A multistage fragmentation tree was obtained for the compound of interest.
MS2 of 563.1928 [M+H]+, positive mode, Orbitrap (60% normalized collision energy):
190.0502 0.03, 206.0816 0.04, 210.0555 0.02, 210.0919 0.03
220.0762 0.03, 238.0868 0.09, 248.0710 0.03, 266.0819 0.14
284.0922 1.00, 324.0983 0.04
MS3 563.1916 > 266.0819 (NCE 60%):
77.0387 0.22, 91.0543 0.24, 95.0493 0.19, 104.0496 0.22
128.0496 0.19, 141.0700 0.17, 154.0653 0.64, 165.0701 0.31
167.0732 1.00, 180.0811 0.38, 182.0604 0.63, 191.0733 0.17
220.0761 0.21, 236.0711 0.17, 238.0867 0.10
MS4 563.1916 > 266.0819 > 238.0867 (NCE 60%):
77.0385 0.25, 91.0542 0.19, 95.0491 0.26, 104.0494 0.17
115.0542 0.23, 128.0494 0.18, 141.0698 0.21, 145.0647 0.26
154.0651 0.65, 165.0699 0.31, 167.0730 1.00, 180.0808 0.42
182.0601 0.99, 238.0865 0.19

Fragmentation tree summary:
C32H27N4O6+ -(C16H15N3O3)-> C16H12NO3+ -(CO)-> C15H12NO2+
{"formula": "C32H26N4O6", "smiles": "COc1cc2nccc(Oc3ccc(NC(=O)c4cc5c(n(-c6ccccc6)c4=O)CCCC5=O)nc3)c2cc1OC"}
